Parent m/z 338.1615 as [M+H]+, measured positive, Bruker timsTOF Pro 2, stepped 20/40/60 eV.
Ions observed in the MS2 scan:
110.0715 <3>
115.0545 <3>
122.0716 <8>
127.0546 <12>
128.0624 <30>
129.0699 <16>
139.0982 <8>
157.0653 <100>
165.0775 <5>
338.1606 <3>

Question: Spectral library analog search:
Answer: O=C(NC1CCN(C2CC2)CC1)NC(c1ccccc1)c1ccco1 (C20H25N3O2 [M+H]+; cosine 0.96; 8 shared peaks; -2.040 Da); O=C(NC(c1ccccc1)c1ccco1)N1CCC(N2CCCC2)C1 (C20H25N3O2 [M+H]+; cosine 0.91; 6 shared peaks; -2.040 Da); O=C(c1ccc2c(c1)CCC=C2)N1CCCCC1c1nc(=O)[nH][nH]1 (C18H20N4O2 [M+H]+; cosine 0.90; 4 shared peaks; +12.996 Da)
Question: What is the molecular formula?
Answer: C18H19N5O2
Question: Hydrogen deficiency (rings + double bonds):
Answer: 12
Question: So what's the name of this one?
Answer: 1-[(furan-2-yl)(phenyl)methyl]-3-({5H,6H,7H-pyrrolo[2,1-c][1,2,4]triazol-3-yl}methyl)urea
Question: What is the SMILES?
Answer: c1ccc(C(NC(=O)NCc2nnc3n2CCC3)c2ccccc2)o1
